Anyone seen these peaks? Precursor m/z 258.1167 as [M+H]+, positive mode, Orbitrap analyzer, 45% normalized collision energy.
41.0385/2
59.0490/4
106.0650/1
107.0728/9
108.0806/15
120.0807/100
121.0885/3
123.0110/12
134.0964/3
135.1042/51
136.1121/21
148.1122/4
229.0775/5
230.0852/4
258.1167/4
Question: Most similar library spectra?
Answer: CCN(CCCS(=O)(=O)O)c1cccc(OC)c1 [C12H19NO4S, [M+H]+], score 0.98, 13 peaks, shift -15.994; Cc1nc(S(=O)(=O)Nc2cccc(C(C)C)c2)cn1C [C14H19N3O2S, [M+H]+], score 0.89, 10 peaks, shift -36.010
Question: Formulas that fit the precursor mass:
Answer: C12H17ClFN3 (-0.3 ppm), C12H19NO3S (+3.3 ppm), C8H18F2N3O2P (-4.1 ppm); 8 CHNOPSFCl formulas within 5 ppm
Question: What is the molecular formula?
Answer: C12H19NO3S
Question: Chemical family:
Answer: Benzenoids > Benzene and substituted derivatives > Toluenes
Question: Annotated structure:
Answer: CCN(CCCS(=O)(=O)O)c1cccc(C)c1
